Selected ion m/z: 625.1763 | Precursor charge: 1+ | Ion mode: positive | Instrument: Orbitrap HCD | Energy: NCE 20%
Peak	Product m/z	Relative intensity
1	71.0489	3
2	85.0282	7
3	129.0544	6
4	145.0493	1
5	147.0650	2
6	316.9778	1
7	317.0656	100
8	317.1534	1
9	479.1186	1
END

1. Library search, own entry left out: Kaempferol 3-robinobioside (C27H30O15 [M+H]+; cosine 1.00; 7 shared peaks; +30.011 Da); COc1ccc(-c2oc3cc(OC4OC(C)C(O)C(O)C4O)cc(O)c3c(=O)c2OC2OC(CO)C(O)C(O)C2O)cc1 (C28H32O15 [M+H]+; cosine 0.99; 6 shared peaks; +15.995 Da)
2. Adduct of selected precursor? [M+H]+
3. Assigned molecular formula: C28H32O16
4. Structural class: Flavonoid glycosides
5. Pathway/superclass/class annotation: Shikimates and Phenylpropanoids / Flavonoids / Flavonols
6. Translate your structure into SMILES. COc1cc(-c2oc3cc(O)cc(O)c3c(=O)c2OC2OC(COC3OC(C)C(O)C(O)C3O)C(O)C(O)C2O)ccc1O
7. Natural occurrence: Calendula officinalis, Ginkgo biloba, Artemisia capillaris, Nitraria retusa and others
